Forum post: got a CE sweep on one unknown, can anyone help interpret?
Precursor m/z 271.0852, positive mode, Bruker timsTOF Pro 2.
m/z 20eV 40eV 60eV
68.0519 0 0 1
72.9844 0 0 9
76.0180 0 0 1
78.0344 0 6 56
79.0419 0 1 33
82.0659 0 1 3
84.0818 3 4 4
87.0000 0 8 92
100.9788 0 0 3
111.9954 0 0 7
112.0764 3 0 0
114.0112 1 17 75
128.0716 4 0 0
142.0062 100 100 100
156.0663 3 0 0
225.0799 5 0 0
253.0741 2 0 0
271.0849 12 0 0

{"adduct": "[M+H]+", "fragments": "142.0062 C6H5ClNO+; 114.0112 C5H5ClN+; 79.0419 C5H5N+; 78.0344 C5H4N+", "formula": "C12H15ClN2O3", "smiles": "Cn1cc(Cl)cc1C(=O)N1CCC(C)(C(=O)O)C1"}
